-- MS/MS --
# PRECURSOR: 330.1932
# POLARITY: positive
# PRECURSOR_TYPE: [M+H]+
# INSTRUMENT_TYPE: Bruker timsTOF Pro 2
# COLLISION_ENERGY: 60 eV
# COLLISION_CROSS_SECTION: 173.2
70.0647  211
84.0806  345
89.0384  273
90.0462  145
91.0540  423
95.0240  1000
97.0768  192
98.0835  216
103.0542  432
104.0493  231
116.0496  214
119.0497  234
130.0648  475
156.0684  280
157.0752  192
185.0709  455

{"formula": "C17H23N5O2", "smiles": "C1CN(C)CCN1CCOc1ccc(NC(=O)c2cnc[nH]2)cc1"}
